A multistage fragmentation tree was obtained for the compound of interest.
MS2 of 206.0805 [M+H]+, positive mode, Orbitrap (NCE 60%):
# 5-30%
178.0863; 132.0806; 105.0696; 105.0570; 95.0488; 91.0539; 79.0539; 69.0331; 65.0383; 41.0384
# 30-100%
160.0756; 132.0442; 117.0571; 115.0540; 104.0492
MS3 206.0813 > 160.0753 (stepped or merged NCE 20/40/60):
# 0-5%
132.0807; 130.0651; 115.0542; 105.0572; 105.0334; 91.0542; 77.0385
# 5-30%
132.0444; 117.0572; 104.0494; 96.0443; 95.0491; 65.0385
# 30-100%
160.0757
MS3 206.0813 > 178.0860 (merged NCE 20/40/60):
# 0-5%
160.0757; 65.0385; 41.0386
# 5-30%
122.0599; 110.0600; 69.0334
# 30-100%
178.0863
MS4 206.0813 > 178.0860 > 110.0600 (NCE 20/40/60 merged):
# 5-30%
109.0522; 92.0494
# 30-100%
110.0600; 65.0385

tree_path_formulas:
C11H12NO3+ -(CH2O2)-> C10H10NO+
C11H12NO3+ -(CO)-> C10H12NO2+ -(C4H4O)-> C6H8NO+
formula	C11H11NO3
smiles	C1CC(=O)N(c2cccc(C(=O)O)c2)C1
